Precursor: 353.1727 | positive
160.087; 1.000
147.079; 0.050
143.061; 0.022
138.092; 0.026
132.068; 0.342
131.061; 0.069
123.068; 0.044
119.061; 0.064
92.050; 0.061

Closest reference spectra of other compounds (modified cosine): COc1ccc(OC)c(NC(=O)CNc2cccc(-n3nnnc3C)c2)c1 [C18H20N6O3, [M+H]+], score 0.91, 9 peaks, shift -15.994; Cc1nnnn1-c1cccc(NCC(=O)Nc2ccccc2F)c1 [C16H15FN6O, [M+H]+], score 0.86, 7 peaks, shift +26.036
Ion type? [M+H]+
Monoisotopic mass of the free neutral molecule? 352.1648
Which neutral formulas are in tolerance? C11H25F4N4O2P (+0.8 ppm), C18H20N6O2 (+1.8 ppm), C13H20F4N6O (+5.5 ppm), C16H19F3N6 (+8.8 ppm); 58 CHNOPSFCl formulas within 10 ppm
Which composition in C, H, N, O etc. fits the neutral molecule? C18H20N6O2
Any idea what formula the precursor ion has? C18H21N6O2+
Moieties: amide, methoxy, aniline nitrogen, benzene ring
Output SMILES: c1ccc(NCC(=O)Nc2cc(C)ccc2OC)cc1-n1nnnc1C
Which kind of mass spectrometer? Bruker timsTOF Pro 2
Which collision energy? 40 eV
CCS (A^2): 185.4
